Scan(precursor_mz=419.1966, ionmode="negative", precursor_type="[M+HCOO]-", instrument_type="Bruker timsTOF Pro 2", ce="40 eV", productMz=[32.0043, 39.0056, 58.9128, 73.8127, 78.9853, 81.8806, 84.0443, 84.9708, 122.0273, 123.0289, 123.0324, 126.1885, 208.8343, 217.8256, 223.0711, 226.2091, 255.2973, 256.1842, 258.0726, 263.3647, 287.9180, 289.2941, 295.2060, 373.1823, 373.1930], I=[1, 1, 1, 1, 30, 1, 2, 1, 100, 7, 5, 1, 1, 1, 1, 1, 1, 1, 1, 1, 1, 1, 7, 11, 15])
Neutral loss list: CH2O2 (formic acid from the adduct) to 373.1930. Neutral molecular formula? C16H30N4O4S. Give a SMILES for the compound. CCN(C1CCN(C(=O)NC(C)CN2CCCC2=O)CC1)S(C)(=O)=O.
